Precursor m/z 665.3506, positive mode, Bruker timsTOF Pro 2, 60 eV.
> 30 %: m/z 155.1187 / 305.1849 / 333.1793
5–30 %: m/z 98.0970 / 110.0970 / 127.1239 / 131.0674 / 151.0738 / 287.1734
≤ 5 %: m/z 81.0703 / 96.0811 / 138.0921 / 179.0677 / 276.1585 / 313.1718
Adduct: [2M+H]+
Formula: C16H23F3N2O2
Fragments: 155.1187 C8H15N2O+; 151.0738 C7H10F3+; 110.0970 C7H12N+
Smiles: C1(C(=O)N2CC(=O)NC3CCCCC32)CCCC(C(F)(F)F)C1
